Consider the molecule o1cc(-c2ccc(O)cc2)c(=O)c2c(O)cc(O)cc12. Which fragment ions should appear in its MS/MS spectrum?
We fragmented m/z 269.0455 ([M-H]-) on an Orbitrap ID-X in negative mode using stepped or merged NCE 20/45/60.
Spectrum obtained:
63.0235 | 12 / 65.0028 | 8 / 91.0184 | 5
107.0134 | 5 / 132.0212 | 4 / 133.0291 | 15
135.0447 | 7 / 159.0447 | 4 / 180.0576 | 3
181.0652 | 4 / 183.0444 | 3 / 269.0445 | 100
